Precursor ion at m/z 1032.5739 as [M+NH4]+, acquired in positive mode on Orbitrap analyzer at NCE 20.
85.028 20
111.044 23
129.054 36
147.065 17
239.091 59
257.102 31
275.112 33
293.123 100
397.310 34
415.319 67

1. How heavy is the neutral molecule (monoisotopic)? 1014.5399
2. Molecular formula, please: C51H82O20
3. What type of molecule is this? Lipids and lipid-like molecules > Steroids and steroid derivatives
4. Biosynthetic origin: Terpenoids / Steroids
5. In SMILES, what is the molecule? C1(O)C(O)C(C)OC(OC2C(C)OC(OC3C(CO)OC(OC4CCC5(C)C(=CCC6C5CCC5(C)C6CC6OC7(CCC(C)CO7)C(C)C65)C4)C(OC4OC(C)C(O)C(O)C4O)C3O)C(O)C2O)C1O
6. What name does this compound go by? Formosanin C
7. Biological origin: Paris polyphylla, Trachycarpus wagnerianus and others
